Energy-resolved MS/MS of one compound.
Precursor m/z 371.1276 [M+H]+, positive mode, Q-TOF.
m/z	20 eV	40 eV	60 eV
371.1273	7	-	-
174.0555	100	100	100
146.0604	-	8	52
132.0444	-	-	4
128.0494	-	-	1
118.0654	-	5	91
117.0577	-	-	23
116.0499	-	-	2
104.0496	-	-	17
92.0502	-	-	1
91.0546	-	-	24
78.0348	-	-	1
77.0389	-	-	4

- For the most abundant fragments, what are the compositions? 174.0555 C10H8NO2+; 146.0604 C9H8NO+; 118.0654 C8H8N+; 117.0577 C8H7N+; 104.0496 C7H6N+; 91.0546 C7H7+
- From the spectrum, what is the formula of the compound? C19H19ClN4O2
- Write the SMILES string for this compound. O=C1CCc2cc(C(=O)N3CCN(c4ccc(Cl)cn4)CC3)ccc2N1
